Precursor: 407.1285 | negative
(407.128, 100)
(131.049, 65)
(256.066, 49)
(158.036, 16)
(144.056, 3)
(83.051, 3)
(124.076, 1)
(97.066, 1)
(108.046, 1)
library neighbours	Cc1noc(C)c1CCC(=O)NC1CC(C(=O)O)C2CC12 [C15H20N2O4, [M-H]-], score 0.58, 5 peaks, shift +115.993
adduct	[M-H]-
candidate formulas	C22H21ClN4O2 (+1.2 ppm), C12H18F6N6O3 (+3.2 ppm), C14H26Cl2N8S (-5.0 ppm); 186 CHNOPSFCl formulas within 10 ppm
formula	C22H21ClN4O2
smiles	Cc1noc(C)c1CCC(=O)Nc1nc2ccccc2n1Cc1ccc(Cl)cc1
instrument	Bruker timsTOF Pro 2
collision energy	20/40/60 eV combined
ccs	200.3
